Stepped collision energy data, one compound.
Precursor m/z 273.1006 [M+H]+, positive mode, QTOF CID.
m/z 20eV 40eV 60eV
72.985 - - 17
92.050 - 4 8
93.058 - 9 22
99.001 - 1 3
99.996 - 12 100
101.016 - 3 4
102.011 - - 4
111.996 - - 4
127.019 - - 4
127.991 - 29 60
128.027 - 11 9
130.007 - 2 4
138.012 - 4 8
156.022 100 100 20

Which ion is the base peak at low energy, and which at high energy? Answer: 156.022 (C7H7ClNO+) and 99.996 (C4H3ClN+), respectively.
Question: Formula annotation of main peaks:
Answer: 156.022 C7H7ClNO+, 128.027 C6H7ClN+, 127.991 C5H3ClNO+, 99.996 C4H3ClN+, 93.058 C6H7N+
Question: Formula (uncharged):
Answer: C12H17ClN2O3
Question: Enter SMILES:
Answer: CCn1cc(Cl)cc1C(=O)NC(C(=O)O)C(C)C
